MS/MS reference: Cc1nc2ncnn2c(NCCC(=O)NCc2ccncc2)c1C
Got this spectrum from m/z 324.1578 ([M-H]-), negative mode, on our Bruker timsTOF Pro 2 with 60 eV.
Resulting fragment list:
{"x": [78.035, 83.037, 92.053, 92.057, 107.062, 120.042, 120.047, 162.078],
 "rel": [0.610, 1.000, 0.097, 0.054, 0.109, 0.109, 0.152, 0.221],
 "ion": ["C5H4N-", "", "C6H6N-", "", "C6H7N2-", "", "C7H6NO-", "C7H8N5-"]}
Ion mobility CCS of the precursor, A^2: 179.1
